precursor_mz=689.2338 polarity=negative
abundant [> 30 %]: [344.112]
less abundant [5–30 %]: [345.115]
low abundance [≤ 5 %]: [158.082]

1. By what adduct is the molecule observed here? [2M-H]-
2. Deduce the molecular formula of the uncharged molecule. C16H18F3NO4
3. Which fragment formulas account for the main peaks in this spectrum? 344.112 C16H17F3NO4-, 158.082 C7H12NO3-
4. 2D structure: O=C(O)CN(C(=O)Cc1ccccc1C(F)(F)F)C1CCOCC1
5. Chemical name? 2-[N-(oxan-4-yl)-2-[2-(trifluoromethyl)phenyl]acetamido]acetic acid
6. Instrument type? Bruker timsTOF Pro 2
7. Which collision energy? 20 eV
8. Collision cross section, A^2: 250.7
